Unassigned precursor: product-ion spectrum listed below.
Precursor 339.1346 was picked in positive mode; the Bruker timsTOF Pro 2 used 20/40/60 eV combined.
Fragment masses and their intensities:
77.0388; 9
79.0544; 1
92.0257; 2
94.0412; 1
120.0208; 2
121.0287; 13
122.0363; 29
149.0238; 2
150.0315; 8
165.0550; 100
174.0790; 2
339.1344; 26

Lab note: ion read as [M+H]+, so M = 339.1346 - 1.0073 = 338.1273 Da.
Searched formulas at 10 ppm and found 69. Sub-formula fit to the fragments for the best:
C19H18N2O4 +2.0 ppm, 100%
C17H23O5P -2.9 ppm, 100%
C18H23ClO4 -3.4 ppm, 100%
Fragment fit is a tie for C19H18N2O4 and C17H23O5P. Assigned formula C19H18N2O4 (+2.0 ppm, RDBE 12).
With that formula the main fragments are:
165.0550 C9H9O3+, loss of C10H10N2O
150.0315 C8H6O3+, loss of C11H13N2O
122.0363 C7H6O2+, loss of C12H13N2O2
121.0287 C7H5O2+, loss of C12H14N2O2
77.0388 C6H5+, loss of C13H14N2O4; phenyl
Portions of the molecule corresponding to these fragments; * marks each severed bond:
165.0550 *C(=O)c1cccc(OC)c1OC
77.0388 *c1cccc(*)c1
The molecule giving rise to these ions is c1c(NC(=O)c2cccc(OC)c2OC)cccc1-c1ncc(C)o1 (C19H18N2O4).
